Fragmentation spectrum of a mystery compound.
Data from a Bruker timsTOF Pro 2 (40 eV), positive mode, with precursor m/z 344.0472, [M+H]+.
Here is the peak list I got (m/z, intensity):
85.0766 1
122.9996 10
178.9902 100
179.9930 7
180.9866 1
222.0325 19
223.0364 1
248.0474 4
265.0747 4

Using [M+H]+, the arithmetic 344.0472 - 1.0073 gives 343.0399 Da for M.
Only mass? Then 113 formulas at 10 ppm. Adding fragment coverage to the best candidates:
C13H14ClN3O4S +1.7 ppm, 100%
C12H14N3O5PS +2.2 ppm, 100%
C11H13N5O4S2 -2.8 ppm, 99%
Coverage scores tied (C13H14ClN3O4S, C12H14N3O5PS); formula set to C13H14ClN3O4S (+1.7 ppm, RDBE 8).
Can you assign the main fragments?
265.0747 C13H14ClN2O2+, loss of HNO2S
248.0474 C13H11ClNO2+, loss of H4N2O2S
178.9902 C9H4ClO2+, loss of C4H11N3O2S
122.9996 C7H4Cl+, loss of C6H11N3O4S
For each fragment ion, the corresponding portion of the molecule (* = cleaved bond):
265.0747 *N1CCN(C(=O)c2cc3cc(Cl)ccc3o2)CC1
248.0474 *CCN(CC*)C(=O)c1cc2cc(Cl)ccc2o1
178.9902 *C(=O)c1cc2cc(Cl)ccc2o1
What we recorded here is 4-(5-chloro-1-benzofuran-2-carbonyl)piperazine-1-sulfonamide, with formula C13H14ClN3O4S and SMILES NS(=O)(=O)N1CCN(C(=O)c2cc3cc(Cl)ccc3o2)CC1.
